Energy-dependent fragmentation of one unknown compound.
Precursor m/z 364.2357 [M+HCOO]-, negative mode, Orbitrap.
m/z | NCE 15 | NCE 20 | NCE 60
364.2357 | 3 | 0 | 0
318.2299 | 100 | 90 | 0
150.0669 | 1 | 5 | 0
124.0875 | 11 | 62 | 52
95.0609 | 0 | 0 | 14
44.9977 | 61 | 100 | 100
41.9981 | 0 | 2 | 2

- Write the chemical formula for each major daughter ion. 318.2299 C17H28N5O-, 124.0875 C6H10N3-, 95.0609 C5H7N2-
- Deduce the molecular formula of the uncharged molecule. C17H29N5O
- Candidate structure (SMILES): CCc1cc(CNC(=O)NC2CCN(C3CCCC3)CC2)[nH]n1
